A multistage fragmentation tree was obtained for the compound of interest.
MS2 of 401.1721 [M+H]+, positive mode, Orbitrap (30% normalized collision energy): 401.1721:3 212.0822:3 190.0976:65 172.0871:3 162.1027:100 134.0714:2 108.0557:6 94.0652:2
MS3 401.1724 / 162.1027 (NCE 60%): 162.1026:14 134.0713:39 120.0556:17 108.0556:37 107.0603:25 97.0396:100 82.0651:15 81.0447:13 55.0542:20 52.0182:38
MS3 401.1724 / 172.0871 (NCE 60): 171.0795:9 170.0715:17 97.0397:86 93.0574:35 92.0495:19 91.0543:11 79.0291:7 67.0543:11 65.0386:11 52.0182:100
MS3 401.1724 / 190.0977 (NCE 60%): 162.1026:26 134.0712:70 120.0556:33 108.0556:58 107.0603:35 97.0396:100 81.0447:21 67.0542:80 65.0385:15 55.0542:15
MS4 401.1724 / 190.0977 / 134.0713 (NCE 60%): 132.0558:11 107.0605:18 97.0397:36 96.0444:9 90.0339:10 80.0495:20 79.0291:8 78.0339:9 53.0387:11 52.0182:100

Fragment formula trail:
C22H21N6O2+, minus C13H9N3O2 gives C9H12N3+
- Which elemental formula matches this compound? C22H20N6O2
- Propose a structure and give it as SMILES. c1cncc(Oc2ccc(-c3noc(C4CCCN(c5cnccn5)C4)n3)cc2)c1
